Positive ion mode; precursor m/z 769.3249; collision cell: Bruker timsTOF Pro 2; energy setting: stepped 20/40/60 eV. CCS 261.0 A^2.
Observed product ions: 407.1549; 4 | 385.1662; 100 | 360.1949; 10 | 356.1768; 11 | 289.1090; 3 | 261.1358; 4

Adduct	[2M+H]+
Neutral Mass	384.1586
Precursor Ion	C46H41N8O4+
Fragments	385.1662 C23H21N4O2+
Formula	C23H20N4O2
Rdbe	16
Groups	amide, benzene ring, piperazine, furan
Smiles	O=C(c1ccco1)N1CCN(c2nnc(-c3ccccc3)c3ccccc23)CC1
